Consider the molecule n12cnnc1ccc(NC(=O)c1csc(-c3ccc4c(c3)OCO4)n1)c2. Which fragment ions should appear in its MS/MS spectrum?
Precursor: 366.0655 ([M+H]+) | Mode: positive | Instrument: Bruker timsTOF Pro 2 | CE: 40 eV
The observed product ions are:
strong (>30%): 161.0464 206.0277
medium (5-30%): 134.0347 148.0220 176.0169 208.0252 366.0653
weak (<5%): 108.0558 136.0505 232.0072
